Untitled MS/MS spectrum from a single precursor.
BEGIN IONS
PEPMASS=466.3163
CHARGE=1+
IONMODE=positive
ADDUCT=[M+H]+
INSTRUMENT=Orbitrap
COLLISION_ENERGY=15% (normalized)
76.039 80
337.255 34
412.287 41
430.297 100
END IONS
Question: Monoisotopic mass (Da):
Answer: 465.3090
Question: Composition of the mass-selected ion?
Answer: C26H44NO6+
Question: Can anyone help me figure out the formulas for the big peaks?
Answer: 430.297 C26H40NO4+, 76.039 C2H6NO2+
Question: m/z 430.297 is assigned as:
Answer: C26H40NO4+
Question: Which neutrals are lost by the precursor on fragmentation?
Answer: H4O2 (two waters) to 430.297
Question: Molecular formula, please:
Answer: C26H43NO6
Question: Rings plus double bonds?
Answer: 6
Question: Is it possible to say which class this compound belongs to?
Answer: Lipids and lipid-like molecules > Steroids and steroid derivatives
Question: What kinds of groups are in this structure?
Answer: carboxylic acid, amide, alcohol, steroid-type tetracycle
Question: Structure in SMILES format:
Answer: CC(CCC(=O)NCC(=O)O)C1CCC2C3C(O)C(O)C4CC(O)CCC4(C)C3CCC12C
Question: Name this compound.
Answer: Gly-beta-MCA
